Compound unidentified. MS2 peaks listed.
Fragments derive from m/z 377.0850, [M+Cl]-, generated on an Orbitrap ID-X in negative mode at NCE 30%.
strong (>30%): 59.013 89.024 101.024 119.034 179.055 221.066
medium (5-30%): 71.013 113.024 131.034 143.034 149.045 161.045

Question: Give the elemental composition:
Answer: C12H22O11
Question: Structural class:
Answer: Organic oxygen compounds / Organooxygen compounds
Question: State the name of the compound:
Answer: 6-O-alpha-D-glucopyranosyl-beta-D-fructofuranose
Question: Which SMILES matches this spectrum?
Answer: OCC1OC(OCC2OC(O)(CO)C(O)C2O)C(O)C(O)C1O
